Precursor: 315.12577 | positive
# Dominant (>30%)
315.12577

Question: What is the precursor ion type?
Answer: [M+H]+
Question: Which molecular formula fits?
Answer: C18H19ClN2O
Question: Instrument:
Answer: Orbitrap ID-X
Question: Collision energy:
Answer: NCE 20
